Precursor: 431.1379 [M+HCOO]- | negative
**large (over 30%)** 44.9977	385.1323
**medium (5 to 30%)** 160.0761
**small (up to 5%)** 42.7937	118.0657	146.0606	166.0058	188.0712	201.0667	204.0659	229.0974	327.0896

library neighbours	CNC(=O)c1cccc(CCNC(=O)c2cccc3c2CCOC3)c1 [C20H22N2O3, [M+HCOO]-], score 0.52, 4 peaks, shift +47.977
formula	C21H23ClN2O3
precursor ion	C22H24ClN2O5-
fragments	385.1323 C21H22ClN2O3-; 327.0896 C18H16ClN2O2-; 160.0761 C10H10NO-
groups	amide, lactam, alcohol, benzene ring, aryl chloride
smiles	O=C1CCCc2cc(C(=O)N(CCCO)Cc3cccc(Cl)c3)ccc2N1
instrument	Orbitrap ID-X
collision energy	NCE 15/20/60 merged
